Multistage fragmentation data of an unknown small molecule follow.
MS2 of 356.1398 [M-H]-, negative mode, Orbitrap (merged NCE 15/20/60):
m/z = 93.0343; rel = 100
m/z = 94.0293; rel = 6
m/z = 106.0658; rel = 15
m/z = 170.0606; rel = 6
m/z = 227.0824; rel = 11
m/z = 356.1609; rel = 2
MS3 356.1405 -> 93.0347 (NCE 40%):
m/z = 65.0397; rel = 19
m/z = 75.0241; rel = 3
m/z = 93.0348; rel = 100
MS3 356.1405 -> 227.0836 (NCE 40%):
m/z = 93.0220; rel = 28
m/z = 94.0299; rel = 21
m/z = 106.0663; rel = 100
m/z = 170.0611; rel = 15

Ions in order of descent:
C22H18N3O2- -(C16H13N3O)-> C6H5O-
C22H18N3O2- -(C9H7N)-> C13H11N2O2-
Formula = C22H19N3O2
Smiles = CN(Cc1cc2ccccc2[nH]1)C(=O)c1cnccc1Oc1ccccc1
